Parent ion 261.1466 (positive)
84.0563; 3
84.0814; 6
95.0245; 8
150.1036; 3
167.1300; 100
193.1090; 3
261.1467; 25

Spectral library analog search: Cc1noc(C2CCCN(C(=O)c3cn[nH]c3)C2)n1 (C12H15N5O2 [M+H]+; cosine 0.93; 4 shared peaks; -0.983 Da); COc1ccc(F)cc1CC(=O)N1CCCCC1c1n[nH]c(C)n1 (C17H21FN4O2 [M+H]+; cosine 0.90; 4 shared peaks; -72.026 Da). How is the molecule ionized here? [M+H]+. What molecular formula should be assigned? C12H16N6O. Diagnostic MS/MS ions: 84.0814 = tetrahydropyridinium (piperidine type). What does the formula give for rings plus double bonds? 8. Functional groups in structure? amide, piperidine, pyrazole. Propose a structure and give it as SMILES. Cc1nc(C2CCCCN2C(=O)c2cn[nH]c2)n[nH]1. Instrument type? Bruker timsTOF Pro 2. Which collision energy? 20 eV. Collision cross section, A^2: 159.7.
